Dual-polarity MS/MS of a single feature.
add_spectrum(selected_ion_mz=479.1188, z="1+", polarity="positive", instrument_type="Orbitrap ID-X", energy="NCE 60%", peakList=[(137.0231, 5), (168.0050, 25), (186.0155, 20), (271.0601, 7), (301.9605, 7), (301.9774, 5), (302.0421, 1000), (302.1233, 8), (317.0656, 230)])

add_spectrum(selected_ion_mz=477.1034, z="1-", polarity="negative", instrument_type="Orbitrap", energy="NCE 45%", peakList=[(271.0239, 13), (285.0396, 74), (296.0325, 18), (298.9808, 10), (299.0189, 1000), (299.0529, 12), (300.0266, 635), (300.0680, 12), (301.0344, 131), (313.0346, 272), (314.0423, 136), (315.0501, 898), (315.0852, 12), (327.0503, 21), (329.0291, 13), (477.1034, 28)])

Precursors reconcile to 478.1115 from 479.1188 as [M+H]+; 478.1107 from 477.1034 as [M-H]-.
FORMULA: C22H22O12
FRAGMENTS: from the [M-H]- precursor, 315.0501 C16H11O7-, 314.0423 C16H10O7-, 313.0346 C16H9O7-, 300.0266 C15H8O7-, 299.0189 C15H7O7-
CLASS: Phenylpropanoids and polyketides / Flavonoids
SMILES: COc1c(OC2OC(CO)C(O)C(O)C2O)cc2oc(-c3ccc(O)c(O)c3)cc(=O)c2c1O
NAME: Nepitrin
